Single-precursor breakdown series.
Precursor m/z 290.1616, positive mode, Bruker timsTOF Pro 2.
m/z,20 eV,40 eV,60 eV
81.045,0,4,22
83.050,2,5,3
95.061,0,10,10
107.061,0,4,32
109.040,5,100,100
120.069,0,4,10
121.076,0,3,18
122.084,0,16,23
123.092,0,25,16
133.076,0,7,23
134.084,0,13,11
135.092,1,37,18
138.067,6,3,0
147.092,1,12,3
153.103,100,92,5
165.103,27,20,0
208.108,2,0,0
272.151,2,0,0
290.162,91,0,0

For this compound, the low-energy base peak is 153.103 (C8H13N2O+) and the high-energy base peak is 109.040 (C5H5N2O+).
Adduct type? [M+H]+. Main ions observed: 165.103 C9H13N2O+, 153.103 C8H13N2O+, 147.092 C9H11N2+, 135.092 C8H11N2+, 134.084 C8H10N2+, 133.076 C8H9N2+, 123.092 C7H11N2+, 122.084 C7H10N2+. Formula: C14H19N5O2. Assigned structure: c1cn(C)c(C2OCCC2CNC(=O)c2c[nH]c(C)n2)n1.
